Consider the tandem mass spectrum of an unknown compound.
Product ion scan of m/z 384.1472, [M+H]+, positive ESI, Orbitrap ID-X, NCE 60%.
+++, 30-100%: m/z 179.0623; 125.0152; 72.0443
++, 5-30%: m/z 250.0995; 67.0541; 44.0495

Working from [M+H]+: M = 384.1472 - 1.0073 = 383.1399 Da.
Taking C21H22ClN3O2 from the 49 candidates at 5 ppm (-0.3 ppm error, RDBE 12).
Interpretation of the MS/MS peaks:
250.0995 C14H17ClNO+, loss of C7H6N2O
179.0623 C11H12Cl+, loss of C10H11N3O2
125.0152 C7H6Cl+, loss of C14H17N3O2; chlorobenzyl
72.0443 C3H6NO+, loss of C18H17ClN2O
67.0541 C5H7+, loss of C16H16ClN3O2
44.0495 C2H6N+, loss of C19H17ClN2O2
Fragment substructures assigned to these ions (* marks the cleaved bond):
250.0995 *CCNC(=O)C1(c2ccc(Cl)cc2)CCCC1
179.0623 *C1(c2ccc(Cl)cc2)CCCC1
72.0443 *CCNC(*)=O
67.0541 *C1(*)CCCC1
It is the C21H22ClN3O2 compound drawn as O=C(NCCn1cc(-c2ccco2)cn1)C1(c2ccc(Cl)cc2)CCCC1.
